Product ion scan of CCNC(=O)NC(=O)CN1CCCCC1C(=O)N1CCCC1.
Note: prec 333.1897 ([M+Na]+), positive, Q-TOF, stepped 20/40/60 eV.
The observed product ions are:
strong (>30%): 288.132 [C13H19N3NaO3+] 84.081 [C5H10N+]
medium (5-30%): 195.148 98.097 [C6H12N+] 195.154
weak (<5%): 91.053 333.188 [C15H26N4NaO3+] 106.064 [C7H8N+]
